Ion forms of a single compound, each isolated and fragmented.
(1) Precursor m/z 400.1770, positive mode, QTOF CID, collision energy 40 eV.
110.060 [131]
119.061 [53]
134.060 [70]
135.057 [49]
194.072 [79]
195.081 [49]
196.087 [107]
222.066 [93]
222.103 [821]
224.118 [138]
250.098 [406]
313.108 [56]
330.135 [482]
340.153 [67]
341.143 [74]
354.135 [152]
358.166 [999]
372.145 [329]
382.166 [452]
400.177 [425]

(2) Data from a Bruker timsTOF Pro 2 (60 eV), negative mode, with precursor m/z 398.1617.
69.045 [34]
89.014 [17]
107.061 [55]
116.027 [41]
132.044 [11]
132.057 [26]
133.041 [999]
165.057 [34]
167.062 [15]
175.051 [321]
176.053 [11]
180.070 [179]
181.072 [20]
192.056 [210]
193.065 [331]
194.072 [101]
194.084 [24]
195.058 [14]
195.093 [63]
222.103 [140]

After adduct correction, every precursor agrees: 399.1697 from 400.1770 as [M+H]+; 399.1690 from 398.1617 as [M-H]-.
FORMULA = C23H21N5O2
FRAGMENTS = from the [M+H]+ precursor, 382.166 C23H20N5O+, 358.166 C21H20N5O+, 330.135 C19H16N5O+, 250.098 C15H12N3O+, 222.103 C14H12N3+
SMILES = CCn1ncc2c(C(=O)Nc3cccc(NC(C)=O)c3)cc(-c3ccccc3)nc21
